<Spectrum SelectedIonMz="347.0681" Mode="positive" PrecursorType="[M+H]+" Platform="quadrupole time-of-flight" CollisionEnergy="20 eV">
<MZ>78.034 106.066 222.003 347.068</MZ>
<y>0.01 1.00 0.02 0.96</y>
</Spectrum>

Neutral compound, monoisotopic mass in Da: 346.0599
Chemical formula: C14H13F3N2O3S
Compound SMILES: c1cccnc1C(C)NS(=O)(=O)c1ccccc1OC(F)(F)F
